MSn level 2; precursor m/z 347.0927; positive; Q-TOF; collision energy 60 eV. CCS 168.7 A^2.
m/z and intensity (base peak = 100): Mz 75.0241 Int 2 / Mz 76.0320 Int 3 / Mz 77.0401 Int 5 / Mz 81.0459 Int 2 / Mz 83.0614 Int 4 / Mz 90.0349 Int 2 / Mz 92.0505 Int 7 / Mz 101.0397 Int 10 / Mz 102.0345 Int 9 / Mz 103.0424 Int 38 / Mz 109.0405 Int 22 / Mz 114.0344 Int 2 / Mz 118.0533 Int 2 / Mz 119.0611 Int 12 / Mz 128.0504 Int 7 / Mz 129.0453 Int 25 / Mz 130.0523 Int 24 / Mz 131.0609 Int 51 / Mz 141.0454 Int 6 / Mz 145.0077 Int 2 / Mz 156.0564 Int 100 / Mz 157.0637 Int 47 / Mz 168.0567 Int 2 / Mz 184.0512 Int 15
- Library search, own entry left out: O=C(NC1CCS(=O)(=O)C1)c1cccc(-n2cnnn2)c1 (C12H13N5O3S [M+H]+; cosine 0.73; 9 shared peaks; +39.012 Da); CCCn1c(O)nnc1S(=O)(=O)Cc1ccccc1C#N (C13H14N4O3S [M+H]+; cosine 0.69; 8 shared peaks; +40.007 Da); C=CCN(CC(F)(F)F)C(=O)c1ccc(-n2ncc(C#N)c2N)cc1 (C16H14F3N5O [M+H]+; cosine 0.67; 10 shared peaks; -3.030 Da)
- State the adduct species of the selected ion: [M+H]+
- What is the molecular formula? C14H14N6O3S
- Do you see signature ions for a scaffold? 77.0401 = phenyl
- Structure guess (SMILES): n1(-c2ccccc2NS(=O)(=O)c2cnn(C)c2)ccc(C(N)=O)n1
